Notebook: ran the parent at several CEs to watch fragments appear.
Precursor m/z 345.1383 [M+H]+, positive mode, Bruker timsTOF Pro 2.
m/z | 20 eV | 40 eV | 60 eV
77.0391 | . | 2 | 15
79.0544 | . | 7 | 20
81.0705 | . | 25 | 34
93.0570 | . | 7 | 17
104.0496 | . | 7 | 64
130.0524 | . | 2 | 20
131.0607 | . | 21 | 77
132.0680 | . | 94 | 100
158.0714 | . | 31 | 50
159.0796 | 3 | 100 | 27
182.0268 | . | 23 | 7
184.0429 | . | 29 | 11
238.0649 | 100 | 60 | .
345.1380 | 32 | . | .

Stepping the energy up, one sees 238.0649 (C10H12N3O2S+) lose its lead to 132.0680 (C8H8N2+).
{"fragments": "238.0649 C10H12N3O2S+, 158.0714 C9H8N3+, 132.0680 C8H8N2+, 131.0607 C8H7N2+, 130.0524 C8H6N2+, 104.0496 C7H6N+, 93.0570 C6H7N+, 81.0705 C6H9+", "formula": "C17H20N4O2S", "smiles": "CS(=O)(=O)c1ccccc1-n1cc(NC2CCC(C#N)CC2)cn1"}
